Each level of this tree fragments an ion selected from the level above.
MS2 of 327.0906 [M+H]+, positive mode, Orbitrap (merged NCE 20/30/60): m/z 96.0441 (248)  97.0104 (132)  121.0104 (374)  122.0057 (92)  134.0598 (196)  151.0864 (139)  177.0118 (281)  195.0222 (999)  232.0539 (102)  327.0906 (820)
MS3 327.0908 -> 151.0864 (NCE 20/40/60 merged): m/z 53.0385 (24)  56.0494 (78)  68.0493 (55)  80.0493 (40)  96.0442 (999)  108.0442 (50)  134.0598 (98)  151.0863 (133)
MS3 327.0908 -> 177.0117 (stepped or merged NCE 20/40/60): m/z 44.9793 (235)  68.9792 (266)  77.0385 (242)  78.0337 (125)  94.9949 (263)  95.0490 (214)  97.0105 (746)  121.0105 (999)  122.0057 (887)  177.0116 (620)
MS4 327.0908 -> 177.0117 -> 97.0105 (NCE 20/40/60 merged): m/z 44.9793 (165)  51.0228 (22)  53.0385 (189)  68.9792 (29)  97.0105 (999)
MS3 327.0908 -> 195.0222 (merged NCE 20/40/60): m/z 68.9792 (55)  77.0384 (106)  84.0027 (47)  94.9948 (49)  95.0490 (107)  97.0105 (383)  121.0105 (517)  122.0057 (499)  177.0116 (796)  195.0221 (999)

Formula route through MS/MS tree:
C16H15N4O2S+ -(C8H4N2OS)-> C8H11N2O+
C16H15N4O2S+ -(C8H10N2O)-> C8H5N2OS+
Question: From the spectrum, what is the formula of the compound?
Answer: C16H14N4O2S
Question: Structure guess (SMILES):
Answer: O=C(c1cc(-c2cccs2)[nH]n1)N1CC(Oc2cccnc2)C1
